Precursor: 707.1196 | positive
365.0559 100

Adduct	[2M+Na]+
Formula	C15H13F3N2O2S
Instrument	Bruker timsTOF Pro 2
Collision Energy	60 eV
Ccs	254.3
